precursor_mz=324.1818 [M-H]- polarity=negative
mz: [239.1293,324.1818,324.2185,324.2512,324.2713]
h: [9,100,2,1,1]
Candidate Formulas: C15H29F2NO2S (+1.1 ppm), C10H27N7O3S (-1.6 ppm), C18H31NS2 (-2.2 ppm), C18H23N5O (-3.6 ppm); 11 CHNOPSFCl formulas within 5 ppm
Formula: C18H23N5O
Fragments: 239.1293 C14H15N4-
Rdbe: 10
Smiles: CCCNC(=O)c1c(N)n(CC(C)C)c2nc3ccccc3nc12
Instrument: Orbitrap ID-X
Collision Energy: NCE 20
